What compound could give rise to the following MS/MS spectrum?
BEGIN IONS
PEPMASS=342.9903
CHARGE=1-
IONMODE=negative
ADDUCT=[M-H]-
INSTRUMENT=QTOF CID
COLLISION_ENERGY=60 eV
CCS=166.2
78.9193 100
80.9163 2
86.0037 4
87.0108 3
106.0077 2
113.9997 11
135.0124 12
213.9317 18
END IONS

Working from [M-H]-: M = 342.9903 + 1.0073 = 343.9976 Da.
Allowing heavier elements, C13H11BrF2N2O2 fits at +1.1 ppm (RDBE 8).
Annotated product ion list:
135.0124 C7H2FNO-, loss of C6H8BrFNO
78.9193 Br-, loss of C13H10F2N2O2; bromide
ID: N(C(=O)Cc1c(C)noc1C)c1cc(Br)c(F)cc1F  FORMULA: C13H11BrF2N2O2
